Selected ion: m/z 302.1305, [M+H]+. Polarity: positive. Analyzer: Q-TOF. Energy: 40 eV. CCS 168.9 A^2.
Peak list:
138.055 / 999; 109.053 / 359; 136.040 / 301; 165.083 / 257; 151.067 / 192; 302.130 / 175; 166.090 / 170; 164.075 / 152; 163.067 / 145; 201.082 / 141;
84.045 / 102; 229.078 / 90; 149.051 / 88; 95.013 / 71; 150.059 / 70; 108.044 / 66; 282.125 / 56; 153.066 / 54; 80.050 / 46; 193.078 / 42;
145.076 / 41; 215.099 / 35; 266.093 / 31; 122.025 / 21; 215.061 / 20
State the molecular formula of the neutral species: C16H16FN3O2. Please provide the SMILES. CN1CCN(C(=O)c2ccc(=O)n(C)c2)c2cc(F)ccc21.
